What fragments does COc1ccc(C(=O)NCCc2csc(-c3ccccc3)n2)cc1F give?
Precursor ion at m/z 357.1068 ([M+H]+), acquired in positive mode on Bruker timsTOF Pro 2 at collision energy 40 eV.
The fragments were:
77.0385 2 C6H5+
85.0107 4
95.0294 3 C6H4F+
125.0403 8 C7H6FO+
153.0353 100 C8H6FO2+
188.0534 10
